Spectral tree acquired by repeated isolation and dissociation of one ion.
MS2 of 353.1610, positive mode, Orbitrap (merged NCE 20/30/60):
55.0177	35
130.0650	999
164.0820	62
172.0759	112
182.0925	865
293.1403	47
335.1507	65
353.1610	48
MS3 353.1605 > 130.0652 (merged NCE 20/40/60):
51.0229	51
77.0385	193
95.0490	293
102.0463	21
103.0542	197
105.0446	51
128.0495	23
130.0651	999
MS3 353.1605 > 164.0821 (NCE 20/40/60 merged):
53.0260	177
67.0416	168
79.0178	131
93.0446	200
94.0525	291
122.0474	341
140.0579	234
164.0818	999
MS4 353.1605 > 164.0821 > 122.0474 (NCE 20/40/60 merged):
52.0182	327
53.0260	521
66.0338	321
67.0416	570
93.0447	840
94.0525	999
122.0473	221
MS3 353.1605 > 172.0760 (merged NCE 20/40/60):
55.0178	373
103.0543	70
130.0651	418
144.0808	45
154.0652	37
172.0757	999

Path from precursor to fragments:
C19H21N4O3+ -(C10H13N3O3)-> C9H8N+
C19H21N4O3+ -(C11H11NO2)-> C8H10N3O+ -(C2H4N)-> C6H6N2O+
C19H21N4O3+ -(C8H11N3O2)-> C11H10NO+
1. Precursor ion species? [M+H]+
2. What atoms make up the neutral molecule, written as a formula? C19H20N4O3
3. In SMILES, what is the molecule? CC1Cn2nc(C(=O)O)cc2CN1C(=O)CCc1c[nH]c2ccccc12
